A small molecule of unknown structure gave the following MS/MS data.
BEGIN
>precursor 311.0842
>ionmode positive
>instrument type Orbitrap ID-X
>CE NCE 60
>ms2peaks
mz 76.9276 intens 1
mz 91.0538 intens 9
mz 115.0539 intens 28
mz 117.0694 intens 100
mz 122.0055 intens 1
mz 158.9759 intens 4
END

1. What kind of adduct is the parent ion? [M+H]+
2. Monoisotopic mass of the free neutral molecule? 310.0776
3. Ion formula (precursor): C17H15N2O2S+
4. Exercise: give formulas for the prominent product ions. 117.0694 C9H9+, 115.0539 C9H7+, 91.0538 C7H7+
5. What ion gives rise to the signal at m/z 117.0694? C9H9+
6. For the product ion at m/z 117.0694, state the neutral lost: C8H6N2O2S
7. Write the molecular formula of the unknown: C17H14N2O2S
8. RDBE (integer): 12
9. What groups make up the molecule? amide, benzene ring, thiophene
10. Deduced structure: O=C(Nc1cc(-c2ccsc2)no1)C1(c2ccccc2)CC1
11. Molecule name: 1-PHENYL-N-[3-(THIOPHEN-3-YL)-1,2-OXAZOL-5-YL]CYCLOPROPANE-1-CARBOXAMIDE
